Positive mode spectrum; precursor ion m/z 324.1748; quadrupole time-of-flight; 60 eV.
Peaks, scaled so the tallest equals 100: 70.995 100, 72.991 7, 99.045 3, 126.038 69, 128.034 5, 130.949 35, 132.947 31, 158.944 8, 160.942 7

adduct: [M+H]+
formula: C16H25N3O2S
fragments: 126.038 C6H8NS+
name: 1-[(2-ethyl-1,3-thiazol-4-yl)methyl]-4-(oxolane-3-carbonyl)-1,4-diazepane
smiles: C1CCN(Cc2csc(CC)n2)CCN1C(=O)C1CCOC1
